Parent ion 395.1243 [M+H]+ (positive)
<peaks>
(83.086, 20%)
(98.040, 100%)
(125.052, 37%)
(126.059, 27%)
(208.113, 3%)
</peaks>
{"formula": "C19H20F2N2O3S", "smiles": "O=C(Nc1cc(NS(=O)(=O)c2cccc(F)c2)ccc1F)C1CCCCC1", "name": "N-[2-fluoro-5-(3-fluorobenzenesulfonamido)phenyl]cyclohexanecarboxamide", "instrument": "Bruker timsTOF Pro 2", "collision_energy": "60 eV", "ccs": "200.1"}
